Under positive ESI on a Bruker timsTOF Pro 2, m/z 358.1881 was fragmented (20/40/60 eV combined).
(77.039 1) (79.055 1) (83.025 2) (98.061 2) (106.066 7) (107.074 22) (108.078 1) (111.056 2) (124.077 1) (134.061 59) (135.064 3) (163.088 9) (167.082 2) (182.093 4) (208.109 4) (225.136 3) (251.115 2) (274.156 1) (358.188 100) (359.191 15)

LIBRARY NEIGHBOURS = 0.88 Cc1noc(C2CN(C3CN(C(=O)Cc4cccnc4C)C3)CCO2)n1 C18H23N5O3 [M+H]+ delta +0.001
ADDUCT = [M+H]+
CANDIDATE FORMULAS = C11H29ClN7O2P (-0.2 ppm), C18H23N5O3 (+2.1 ppm), C11H28N5O6P (+8.7 ppm); 43 CHNOPSFCl formulas within 10 ppm
FORMULA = C18H23N5O3
RDBE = 10
SMILES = Cc1noc(C2CN(C3CN(C(=O)Cc4ccncc4C)C3)CCO2)n1
